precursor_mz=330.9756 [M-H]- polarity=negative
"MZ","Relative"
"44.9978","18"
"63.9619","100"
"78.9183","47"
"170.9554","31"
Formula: C11H13BrN2O3S
Fragments: 78.9183 Br-; 63.9619 O2S-
Diagnostic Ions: 78.9183 = bromide
Groups: amide; sulfone; pyridine; aryl bromide
Smiles: O=C(CC1CCS(=O)(=O)C1)Nc1ccc(Br)cn1
Instrument: Orbitrap ID-X
Collision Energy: NCE 60
